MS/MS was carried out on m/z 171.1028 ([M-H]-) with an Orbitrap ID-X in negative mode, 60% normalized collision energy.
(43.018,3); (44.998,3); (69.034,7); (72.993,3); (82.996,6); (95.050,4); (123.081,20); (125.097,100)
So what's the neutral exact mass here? 172.1099
Neutral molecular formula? C9H16O3
Assign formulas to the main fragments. 125.097 C8H13O-; 123.081 C8H11O-; 95.050 C6H7O-; 72.993 C2HO3-; 69.034 C4H5O-; 44.998 CHO2-; 43.018 C2H3O-
Q: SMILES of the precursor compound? C1CCCC(CC(O)C(=O)O)C1
What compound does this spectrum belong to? 3-cyclohexyl-2-hydroxypropanoic acid
